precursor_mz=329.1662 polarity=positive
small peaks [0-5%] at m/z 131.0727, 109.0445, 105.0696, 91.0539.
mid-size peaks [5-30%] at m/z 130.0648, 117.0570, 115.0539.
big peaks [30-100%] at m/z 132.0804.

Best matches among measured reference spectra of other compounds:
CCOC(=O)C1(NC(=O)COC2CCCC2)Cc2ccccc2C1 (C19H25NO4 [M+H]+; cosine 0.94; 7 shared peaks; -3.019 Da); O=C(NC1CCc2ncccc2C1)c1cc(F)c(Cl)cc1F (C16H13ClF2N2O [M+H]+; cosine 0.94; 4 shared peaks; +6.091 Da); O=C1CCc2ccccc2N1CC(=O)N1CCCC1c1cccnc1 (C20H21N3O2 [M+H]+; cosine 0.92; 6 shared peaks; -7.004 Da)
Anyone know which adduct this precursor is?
[M+H]+
Elemental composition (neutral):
C19H21FN2O2
Putative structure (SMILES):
CC(Cc1ccccc1F)NC(=O)NC1Cc2ccccc2C1O
Assigned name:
rac-1-[1-(2-fluorophenyl)propan-2-yl]-3-[(1R,2R)-1-hydroxy-2,3-dihydro-1H-inden-2-yl]urea
Which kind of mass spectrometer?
Orbitrap ID-X
Which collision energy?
NCE 60
